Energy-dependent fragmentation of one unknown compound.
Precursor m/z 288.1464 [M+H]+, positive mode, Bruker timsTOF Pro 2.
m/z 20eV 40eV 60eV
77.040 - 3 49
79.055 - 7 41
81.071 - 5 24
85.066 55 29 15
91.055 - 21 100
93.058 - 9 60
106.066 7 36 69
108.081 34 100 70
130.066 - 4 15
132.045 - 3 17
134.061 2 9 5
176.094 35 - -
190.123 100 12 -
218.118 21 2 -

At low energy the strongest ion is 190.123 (C12H16NO+), but at high energy 91.055 (C7H7+) outgrows it.
Write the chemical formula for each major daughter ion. 218.118 C13H16NO2+, 190.123 C12H16NO+, 176.094 C8H10N5+, 132.045 C8H6NO+, 130.066 C9H8N+, 108.081 C7H10N+, 106.066 C7H8N+, 93.058 C6H7N+. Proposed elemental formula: C14H17N5O2. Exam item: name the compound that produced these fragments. rac-(2R,5R)-5-methyl-N-{3-[(2H-1,2,3,4-tetrazol-5-yl)methyl]phenyl}oxolane-2-carboxamide. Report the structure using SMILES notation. CC1CCC(C(=O)Nc2cccc(Cc3nn[nH]n3)c2)O1.
